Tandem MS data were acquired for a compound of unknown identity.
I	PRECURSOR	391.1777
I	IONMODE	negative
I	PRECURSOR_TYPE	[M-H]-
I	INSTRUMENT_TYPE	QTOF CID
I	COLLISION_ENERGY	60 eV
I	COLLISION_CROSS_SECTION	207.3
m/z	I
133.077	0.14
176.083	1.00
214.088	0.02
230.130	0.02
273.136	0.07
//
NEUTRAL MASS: 392.1848
PRECURSOR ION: C22H23N4O3-
FORMULA: C22H24N4O3
SMILES: O=C(Nc1cccc(N2CCNC2=O)c1)C1CCCN1C(=O)Cc1ccccc1
